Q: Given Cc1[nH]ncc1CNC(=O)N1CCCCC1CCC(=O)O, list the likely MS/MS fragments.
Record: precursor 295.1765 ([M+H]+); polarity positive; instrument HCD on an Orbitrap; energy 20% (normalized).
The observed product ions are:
83.060; 19.1 "C4H7N2+" / 95.060; 2.8 "C5H7N2+" / 140.107; 100.0 "C8H14NO+" / 158.117; 20.0 "C8H16NO2+" / 195.113; 3.3 "C10H15N2O2+" / 213.123; 12.1 "C10H17N2O3+"
